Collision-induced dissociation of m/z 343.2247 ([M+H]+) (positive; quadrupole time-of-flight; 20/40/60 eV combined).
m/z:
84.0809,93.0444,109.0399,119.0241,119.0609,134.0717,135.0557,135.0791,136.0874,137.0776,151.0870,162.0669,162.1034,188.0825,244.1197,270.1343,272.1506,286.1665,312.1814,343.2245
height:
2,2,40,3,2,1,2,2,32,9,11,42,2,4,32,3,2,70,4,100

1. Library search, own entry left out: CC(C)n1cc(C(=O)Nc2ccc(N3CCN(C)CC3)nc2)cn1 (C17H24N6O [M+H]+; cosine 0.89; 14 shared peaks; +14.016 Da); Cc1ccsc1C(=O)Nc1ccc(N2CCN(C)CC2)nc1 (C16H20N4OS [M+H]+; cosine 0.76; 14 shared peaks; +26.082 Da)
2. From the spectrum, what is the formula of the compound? C18H26N6O
3. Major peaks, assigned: 286.1665 C15H20N5O+, 162.0669 C8H8N3O+, 109.0399 C5H5N2O+
4. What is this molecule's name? 3-methyl-N-[6-(4-methylpiperazin-1-yl)pyridin-3-yl]-1-(propan-2-yl)-1H-pyrazole-4-carboxamide
5. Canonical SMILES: Cc1nn(C(C)C)cc1C(=O)Nc1ccc(N2CCN(C)CC2)nc1
